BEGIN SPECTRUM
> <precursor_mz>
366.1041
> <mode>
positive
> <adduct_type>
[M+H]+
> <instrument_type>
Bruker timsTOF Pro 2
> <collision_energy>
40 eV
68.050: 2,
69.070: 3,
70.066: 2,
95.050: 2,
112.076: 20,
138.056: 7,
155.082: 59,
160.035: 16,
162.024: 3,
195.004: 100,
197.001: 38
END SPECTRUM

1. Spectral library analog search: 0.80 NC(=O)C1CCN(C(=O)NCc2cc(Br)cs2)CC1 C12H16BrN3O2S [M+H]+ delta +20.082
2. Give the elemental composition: C17H20ClN3O2S
3. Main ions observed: 195.004 C10H8ClS+, 160.035 C10H8S+, 155.082 C7H11N2O2+, 138.056 C7H8NO2+, 112.076 C6H10NO+
4. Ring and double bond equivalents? 9
5. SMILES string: Cc1c(CNC(=O)N2CCC(CC(N)=O)C2)sc2ccc(Cl)cc12
6. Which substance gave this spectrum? 3-(carbamoylmethyl)-N-[(5-chloro-3-methyl-1-benzothiophen-2-yl)methyl]pyrrolidine-1-carboxamide
